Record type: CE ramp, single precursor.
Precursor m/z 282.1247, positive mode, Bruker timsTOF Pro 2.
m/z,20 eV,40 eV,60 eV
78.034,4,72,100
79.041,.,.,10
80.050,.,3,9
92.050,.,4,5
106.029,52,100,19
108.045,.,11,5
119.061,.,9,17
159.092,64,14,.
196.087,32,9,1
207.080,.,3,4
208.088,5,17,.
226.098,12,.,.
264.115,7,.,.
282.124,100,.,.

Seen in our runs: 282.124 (C16H16N3O2+) tops the low-energy scan, 78.034 (C5H4N+) tops the high-energy scan.
adduct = [M+H]+
fragments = 226.098 C13H12N3O+, 208.088 C13H10N3+, 196.087 C12H10N3+, 159.092 C10H11N2+, 119.061 C7H7N2+, 108.045 C6H6NO+, 106.029 C6H4NO+, 78.034 C5H4N+
formula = C16H15N3O2
smiles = CC1CN(C(=O)c2cccnc2)c2ccccc2NC1=O
